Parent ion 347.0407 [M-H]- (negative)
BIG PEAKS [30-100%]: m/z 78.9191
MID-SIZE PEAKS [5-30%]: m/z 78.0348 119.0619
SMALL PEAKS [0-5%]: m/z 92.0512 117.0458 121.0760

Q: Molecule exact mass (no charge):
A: 348.0473
Q: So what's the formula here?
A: C16H17BrN2O2
Q: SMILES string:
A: CN(CCc1ccc(Br)cc1)Cc1ncccc1C(=O)O
Q: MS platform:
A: Bruker timsTOF Pro 2
Q: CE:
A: 40 eV
Q: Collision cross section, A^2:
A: 174.4
